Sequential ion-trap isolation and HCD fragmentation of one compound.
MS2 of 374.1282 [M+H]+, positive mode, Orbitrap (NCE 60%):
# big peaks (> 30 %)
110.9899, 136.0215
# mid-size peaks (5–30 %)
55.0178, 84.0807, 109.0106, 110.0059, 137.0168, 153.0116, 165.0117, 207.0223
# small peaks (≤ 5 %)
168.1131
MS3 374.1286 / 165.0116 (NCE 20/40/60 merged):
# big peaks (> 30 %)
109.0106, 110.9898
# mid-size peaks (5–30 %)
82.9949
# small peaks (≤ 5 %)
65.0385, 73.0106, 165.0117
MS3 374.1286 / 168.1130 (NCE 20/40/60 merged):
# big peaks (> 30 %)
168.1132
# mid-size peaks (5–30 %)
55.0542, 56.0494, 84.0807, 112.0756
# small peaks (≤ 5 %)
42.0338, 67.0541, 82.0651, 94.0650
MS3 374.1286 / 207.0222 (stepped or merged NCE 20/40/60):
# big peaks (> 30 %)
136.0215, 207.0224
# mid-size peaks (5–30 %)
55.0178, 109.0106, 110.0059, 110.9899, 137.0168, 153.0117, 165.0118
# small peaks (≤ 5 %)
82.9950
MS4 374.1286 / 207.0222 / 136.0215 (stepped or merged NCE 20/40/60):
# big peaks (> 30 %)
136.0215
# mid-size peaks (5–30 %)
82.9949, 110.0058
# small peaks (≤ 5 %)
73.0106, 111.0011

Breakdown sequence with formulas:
C17H20N5O3S+, minus C10H15N3O2 gives C7H5N2OS+
C17H20N5O3S+, minus C9H6N2O2S gives C8H14N3O+
C17H20N5O3S+, minus C8H13N3O gives C9H7N2O2S+
FORMULA: C17H19N5O3S
SMILES: Cc1noc(C2CCN(C(=O)CCc3nnc(-c4ccsc4)o3)CC2)n1
